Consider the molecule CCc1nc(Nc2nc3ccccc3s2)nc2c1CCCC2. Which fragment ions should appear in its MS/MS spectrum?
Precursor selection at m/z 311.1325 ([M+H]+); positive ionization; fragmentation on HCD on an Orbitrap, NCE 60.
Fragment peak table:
mz | relative abundance | ion
311.1328 | 89 | C17H19N4S+
295.1012 | 73 | C16H15N4S+
284.1218 | 15 | 
283.1012 | 25 | C15H15N4S+
281.0854 | 21 | C15H13N4S+
252.1493 | 24 | 
151.0322 | 12 | C7H7N2S+
134.0960 | 15 | 
124.0211 | 100 | 
80.0491 | 23 | 
79.0208 | 33 | 
62.0181 | 13 | 
